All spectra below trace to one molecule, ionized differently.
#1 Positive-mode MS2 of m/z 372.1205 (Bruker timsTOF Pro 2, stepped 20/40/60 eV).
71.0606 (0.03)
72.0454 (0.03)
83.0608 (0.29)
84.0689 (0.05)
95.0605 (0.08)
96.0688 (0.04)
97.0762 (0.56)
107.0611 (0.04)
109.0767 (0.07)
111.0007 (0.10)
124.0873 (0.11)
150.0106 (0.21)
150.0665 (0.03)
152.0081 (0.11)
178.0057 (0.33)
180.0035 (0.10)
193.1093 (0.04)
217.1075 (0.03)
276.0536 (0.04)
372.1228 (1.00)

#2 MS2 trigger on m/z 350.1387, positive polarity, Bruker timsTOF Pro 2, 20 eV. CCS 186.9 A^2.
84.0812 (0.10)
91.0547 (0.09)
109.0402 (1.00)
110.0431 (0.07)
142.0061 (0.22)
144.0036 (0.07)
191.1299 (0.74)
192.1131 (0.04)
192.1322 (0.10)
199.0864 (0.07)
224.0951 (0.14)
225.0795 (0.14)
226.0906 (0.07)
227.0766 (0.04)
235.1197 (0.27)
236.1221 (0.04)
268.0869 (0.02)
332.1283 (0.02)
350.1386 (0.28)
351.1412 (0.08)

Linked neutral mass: 349.1313 from 372.1205 as [M+Na]+, 349.1314 from 350.1387 as [M+H]+
1. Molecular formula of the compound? C16H20ClN5O2
2. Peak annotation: from the [M+H]+ precursor, 235.1197 C11H15N4O2+, 225.0795 C11H14ClN2O+, 191.1299 C10H15N4+, 142.0061 C6H5ClNO+, 109.0402 C5H5N2O+
3. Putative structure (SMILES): Cn1cc(C(=O)NCC2CCCN2C(=O)c2cc(Cl)cn2C)cn1
